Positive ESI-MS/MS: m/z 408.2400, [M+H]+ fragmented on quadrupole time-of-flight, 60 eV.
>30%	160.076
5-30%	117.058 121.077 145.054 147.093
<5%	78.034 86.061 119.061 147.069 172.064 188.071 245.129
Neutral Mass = 407.2321
Formula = C23H29N5O2
Fragments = 160.076 C10H10NO+, 147.093 C9H11N2+, 121.077 C7H9N2+, 117.058 C8H7N+
Rdbe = 12
Groups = amide; methoxy; tertiary amine; benzene ring; pyridine; indole; piperazine
Smiles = COc1ccc2[nH]cc(CC(=O)NC(C)CN3CCN(c4ccccn4)CC3)c2c1
Name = 2-(5-methoxy-1H-indol-3-yl)-N-{1-[4-(pyridin-2-yl)piperazin-1-yl]propan-2-yl}acetamide
